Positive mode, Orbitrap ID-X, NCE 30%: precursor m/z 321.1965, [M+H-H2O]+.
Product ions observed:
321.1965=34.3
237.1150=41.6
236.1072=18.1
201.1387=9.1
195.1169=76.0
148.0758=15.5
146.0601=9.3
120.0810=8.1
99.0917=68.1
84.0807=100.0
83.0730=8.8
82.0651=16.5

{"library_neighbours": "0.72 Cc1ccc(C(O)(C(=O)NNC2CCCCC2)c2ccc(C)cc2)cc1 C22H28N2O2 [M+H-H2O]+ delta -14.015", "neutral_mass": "338.1994", "formula": "C21H26N2O2", "precursor_ion": "C21H25N2O+", "neutral_losses": "C5H11N (piperidine) to 236.1072", "class": "Benzenoids > Benzene and substituted derivatives > Diphenylmethanes", "groups": "amide, alcohol, benzene ring, piperidine", "smiles": "c1(C)cccc(C(O)(C(=O)NN2CCCCC2)c2cccc(C)c2)c1"}
